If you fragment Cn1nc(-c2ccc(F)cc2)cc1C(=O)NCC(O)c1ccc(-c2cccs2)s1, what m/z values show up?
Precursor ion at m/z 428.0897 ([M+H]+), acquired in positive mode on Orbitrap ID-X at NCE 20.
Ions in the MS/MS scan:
**DOMINANT (> 30 %)** 410.0792 428.0895
**INTERMEDIATE (5–30 %)** 203.0615 209.0091 244.0882
**MINOR (≤ 5 %)** 192.9776 234.0043
